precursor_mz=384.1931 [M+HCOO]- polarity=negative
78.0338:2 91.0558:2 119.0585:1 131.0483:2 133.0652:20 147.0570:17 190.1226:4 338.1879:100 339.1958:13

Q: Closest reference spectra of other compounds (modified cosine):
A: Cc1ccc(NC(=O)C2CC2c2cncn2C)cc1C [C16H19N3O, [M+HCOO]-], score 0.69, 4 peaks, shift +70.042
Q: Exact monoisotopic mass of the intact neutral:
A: 339.1947
Q: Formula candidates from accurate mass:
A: C20H25N3O2 (+0.6 ppm), C18H30NO3P (-4.2 ppm), C15H25F4N3O (+4.5 ppm), C16H31ClFNO3 (-8.1 ppm); 28 CHNOPSFCl formulas within 10 ppm
Q: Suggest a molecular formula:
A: C20H25N3O2
Q: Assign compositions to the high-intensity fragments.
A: 339.1958 C20H25N3O2-; 338.1879 C20H24N3O2-; 190.1226 C12H16NO-; 147.0570 C8H7N2O-; 133.0652 C9H9O-
Q: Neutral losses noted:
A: CH2O2 (formic acid from the adduct) to 338.1879
Q: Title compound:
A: 2-(2-phenylethyl)-N-[1-(pyridin-4-yl)ethyl]morpholine-4-carboxamide
Q: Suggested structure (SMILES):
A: CC(NC(=O)N1CCOC(CCc2ccccc2)C1)c1ccncc1
Q: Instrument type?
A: Bruker timsTOF Pro 2
Q: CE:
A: 20/40/60 eV combined
Q: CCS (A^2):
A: 197.3
